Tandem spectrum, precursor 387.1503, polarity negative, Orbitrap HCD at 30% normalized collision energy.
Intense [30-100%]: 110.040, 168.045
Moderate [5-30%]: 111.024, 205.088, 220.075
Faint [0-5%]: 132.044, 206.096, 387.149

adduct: [M-H]-
neutral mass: 388.1587
precursor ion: C24H20FN2O2-
fragments: 206.096 C15H12N-; 205.088 C15H11N-
formula: C24H21FN2O2
rdbe: 15
groups: amide, benzene ring, indole, aryl fluoride
smiles: O=C(COc1ccc(F)cc1)NCC(c1ccccc1)c1c[nH]c2ccccc12
